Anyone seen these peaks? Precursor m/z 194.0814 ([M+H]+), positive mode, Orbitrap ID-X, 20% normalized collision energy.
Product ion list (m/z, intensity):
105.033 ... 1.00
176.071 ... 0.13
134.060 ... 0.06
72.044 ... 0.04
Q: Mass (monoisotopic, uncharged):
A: 193.0739
Q: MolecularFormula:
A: C10H11NO3
Q: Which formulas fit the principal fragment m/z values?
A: 176.071 C10H10NO2+, 134.060 C8H8NO+, 105.033 C7H5O+, 72.044 C3H6NO+
Q: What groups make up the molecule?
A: carboxylic acid, amide, benzene ring
Q: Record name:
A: Betamipron
Q: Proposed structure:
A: O=C(O)CCNC(=O)c1ccccc1
